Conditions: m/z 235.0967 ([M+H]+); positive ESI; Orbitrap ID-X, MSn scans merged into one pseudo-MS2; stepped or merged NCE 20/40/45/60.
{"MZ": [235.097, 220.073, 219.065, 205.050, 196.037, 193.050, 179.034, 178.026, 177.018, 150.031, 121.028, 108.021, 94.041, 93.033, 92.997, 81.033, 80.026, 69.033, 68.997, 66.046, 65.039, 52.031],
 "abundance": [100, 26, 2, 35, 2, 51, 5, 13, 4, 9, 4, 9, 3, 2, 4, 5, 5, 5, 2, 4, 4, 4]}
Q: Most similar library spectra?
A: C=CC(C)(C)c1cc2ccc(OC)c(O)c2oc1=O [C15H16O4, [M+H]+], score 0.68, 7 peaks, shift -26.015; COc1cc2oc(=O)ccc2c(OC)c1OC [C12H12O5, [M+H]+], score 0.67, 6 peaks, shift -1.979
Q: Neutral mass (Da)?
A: 234.0892
Q: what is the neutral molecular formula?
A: C13H14O4
Q: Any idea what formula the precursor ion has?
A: C13H15O4+
Q: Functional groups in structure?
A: ketone; methoxy; benzene ring
Q: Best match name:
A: Antibiotic LL-D253gamma
Q: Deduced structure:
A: COc1cc2c(c3c1C(=O)CC(C)O3)CCO2
